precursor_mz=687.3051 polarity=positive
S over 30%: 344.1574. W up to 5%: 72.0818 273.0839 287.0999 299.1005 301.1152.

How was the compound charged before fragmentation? [2M+H]+. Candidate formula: C19H19F2N3O. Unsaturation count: 11. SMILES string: CN(C)CCn1ccc2cc(NC(=O)c3c(F)cccc3F)ccc21. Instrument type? Bruker timsTOF Pro 2. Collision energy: stepped 20/40/60 eV. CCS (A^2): 251.2.
